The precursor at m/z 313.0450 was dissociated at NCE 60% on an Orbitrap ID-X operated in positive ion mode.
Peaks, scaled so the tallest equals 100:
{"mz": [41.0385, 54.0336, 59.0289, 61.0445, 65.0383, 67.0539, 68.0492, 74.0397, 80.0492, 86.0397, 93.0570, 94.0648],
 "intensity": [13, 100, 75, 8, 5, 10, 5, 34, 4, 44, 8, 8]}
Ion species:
[M+H]+
MS2 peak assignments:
74.0397 C3H5FN+, 68.0492 C4H6N+, 61.0445 C3H6F+, 59.0289 C3H4F+, 54.0336 C3H4N+, 41.0385 C3H5+
Name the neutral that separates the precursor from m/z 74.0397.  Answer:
C9H10BrN3
What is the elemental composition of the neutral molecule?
C12H14BrFN4
What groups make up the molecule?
secondary amine; benzene ring; aryl bromide
Putative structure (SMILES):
C(CCF)NCc1cn(-c2ccccc2Br)nn1
